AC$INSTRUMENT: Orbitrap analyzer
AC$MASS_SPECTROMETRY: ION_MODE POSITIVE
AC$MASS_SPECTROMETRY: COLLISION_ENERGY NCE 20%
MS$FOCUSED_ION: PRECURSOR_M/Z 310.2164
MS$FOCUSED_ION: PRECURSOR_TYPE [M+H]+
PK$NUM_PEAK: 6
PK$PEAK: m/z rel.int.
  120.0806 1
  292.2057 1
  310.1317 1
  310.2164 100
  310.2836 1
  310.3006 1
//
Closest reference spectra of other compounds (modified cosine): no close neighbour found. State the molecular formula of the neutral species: C21H27NO. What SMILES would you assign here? c1ccccc1C1C(C)C(C)(O)C(C)C(c2ccccc2)N1C.
